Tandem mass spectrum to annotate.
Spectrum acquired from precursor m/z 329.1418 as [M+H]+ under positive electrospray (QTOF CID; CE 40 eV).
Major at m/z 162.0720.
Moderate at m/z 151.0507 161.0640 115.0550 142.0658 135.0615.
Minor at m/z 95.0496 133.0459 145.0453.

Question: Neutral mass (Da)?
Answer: 328.1336
Question: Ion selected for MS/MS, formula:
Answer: C17H18FN4O2+
Question: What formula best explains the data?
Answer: C17H17FN4O2
Question: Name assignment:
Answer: N-[2-(5-fluoro-1H-indol-3-yl)ethyl]-5,6-dimethyl-3-oxo-2,3-dihydropyridazine-4-carboxamide
Question: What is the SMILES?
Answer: Cc1n[nH]c(=O)c(C(=O)NCCc2c[nH]c3ccc(F)cc23)c1C
